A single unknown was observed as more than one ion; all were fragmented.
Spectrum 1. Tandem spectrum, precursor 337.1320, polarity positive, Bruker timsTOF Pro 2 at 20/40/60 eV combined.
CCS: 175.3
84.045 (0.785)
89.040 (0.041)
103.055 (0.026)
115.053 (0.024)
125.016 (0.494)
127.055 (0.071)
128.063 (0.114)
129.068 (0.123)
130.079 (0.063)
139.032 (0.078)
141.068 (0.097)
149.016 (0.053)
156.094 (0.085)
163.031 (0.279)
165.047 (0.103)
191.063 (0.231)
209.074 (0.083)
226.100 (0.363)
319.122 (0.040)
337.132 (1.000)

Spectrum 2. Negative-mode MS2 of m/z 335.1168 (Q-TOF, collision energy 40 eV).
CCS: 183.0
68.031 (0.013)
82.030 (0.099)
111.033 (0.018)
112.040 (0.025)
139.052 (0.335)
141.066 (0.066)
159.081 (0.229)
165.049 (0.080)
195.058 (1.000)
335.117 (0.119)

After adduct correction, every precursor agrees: 336.1247 from 337.1320 as [M+H]+; 336.1241 from 335.1168 as [M-H]-.
FORMULA: C17H21ClN2O3
FRAGMENTS: from the [M-H]- precursor, 195.058 C11H12ClO-; 165.049 C10H10Cl-; 159.081 C11H11O-; 139.052 C6H7N2O2-; 82.030 C4H4NO-
SMILES: O=C1CCC(C(=O)NCC2(c3cccc(Cl)c3)CCOCC2)N1
